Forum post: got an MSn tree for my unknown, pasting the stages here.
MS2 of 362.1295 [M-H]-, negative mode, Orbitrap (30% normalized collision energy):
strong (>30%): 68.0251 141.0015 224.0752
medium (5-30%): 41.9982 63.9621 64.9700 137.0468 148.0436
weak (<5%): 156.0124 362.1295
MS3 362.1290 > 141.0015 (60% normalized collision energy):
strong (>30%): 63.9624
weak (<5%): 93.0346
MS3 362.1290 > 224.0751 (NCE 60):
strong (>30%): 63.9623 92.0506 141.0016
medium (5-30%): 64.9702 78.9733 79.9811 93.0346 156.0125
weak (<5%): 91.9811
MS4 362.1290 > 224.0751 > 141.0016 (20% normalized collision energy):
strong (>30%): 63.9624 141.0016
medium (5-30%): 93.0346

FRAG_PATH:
C16H20N5O3S- -(C10H15N5O)-> C6H5O2S-
C16H20N5O3S- -(C5H6N4O)-> C11H14NO2S- -(C5H9N)-> C6H5O2S-
Question: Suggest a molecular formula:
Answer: C16H21N5O3S
Question: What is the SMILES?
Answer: C(Cn1cncn1)NC(=O)c1ccccc1S(=O)(=O)N1CCCCC1
